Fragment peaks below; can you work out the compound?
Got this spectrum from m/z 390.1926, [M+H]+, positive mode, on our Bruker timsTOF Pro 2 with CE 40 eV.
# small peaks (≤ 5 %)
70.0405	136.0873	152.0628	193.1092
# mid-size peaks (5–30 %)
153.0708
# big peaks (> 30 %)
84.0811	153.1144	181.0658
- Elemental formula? C22H23N5O2
- Proposed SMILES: O=C(NCC(=O)N1CCCCC1c1nc[nH]n1)c1ccc(-c2ccccc2)cc1
